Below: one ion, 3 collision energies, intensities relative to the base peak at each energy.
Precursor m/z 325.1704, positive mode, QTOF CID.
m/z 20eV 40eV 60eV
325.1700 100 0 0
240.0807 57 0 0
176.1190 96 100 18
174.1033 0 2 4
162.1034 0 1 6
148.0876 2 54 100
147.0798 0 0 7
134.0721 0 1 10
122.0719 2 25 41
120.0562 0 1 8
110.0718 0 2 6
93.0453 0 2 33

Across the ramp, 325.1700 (C15H25N4O2S+) is the base peak at the low end and 148.0876 (C8H10N3+) at the high end.
The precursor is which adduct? [M+H]+
Which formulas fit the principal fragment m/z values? 240.0807 C10H14N3O2S+; 176.1190 C10H14N3+; 148.0876 C8H10N3+; 134.0721 C7H8N3+; 122.0719 C6H8N3+; 93.0453 C5H5N2+
Neutral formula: C15H24N4O2S
Resolved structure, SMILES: Cc1cnc(N2CCCC(S(=O)(=O)NC3CCCC3)C2)nc1
